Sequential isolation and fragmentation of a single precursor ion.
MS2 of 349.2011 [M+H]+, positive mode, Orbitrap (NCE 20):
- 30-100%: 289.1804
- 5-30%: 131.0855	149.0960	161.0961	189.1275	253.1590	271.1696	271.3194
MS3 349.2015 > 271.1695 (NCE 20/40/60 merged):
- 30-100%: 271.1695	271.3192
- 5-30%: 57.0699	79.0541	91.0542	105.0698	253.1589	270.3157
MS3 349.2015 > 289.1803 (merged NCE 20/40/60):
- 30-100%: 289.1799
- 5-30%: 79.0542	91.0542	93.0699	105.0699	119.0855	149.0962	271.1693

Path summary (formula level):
C20H29O5+ -(C2H6O3)-> C18H23O2+
C20H29O5+ -(C2H4O2)-> C18H25O3+
Q: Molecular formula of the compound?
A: C20H28O5
Q: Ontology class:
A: Eicosanoids
Q: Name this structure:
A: 2(3H)-Furanone, 5-[4-[1-(acetyloxy)-4-oxo-5-[(2Z)-2-penten-1-yl]-2-cyclopenten-1-yl]butyl]dihydro-
Q: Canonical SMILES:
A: CCC=CCC1C(=O)C=CC1(CCCCC1CCC(=O)O1)OC(C)=O
